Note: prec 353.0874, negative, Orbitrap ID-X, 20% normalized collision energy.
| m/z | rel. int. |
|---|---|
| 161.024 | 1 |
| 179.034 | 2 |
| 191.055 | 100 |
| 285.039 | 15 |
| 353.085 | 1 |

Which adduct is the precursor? [M-H]-. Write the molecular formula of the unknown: C16H18O9. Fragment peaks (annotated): 285.039 C15H9O6-, 191.055 C7H11O6-. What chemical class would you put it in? Alcohols and polyols. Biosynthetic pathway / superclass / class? Shikimates and Phenylpropanoids / Phenylpropanoids (C6-C3). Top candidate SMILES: O=C(C=Cc1ccc(O)c(O)c1)OC1(C(=O)O)CC(O)C(O)C(O)C1. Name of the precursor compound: 1-Caffeoylquinic acid.
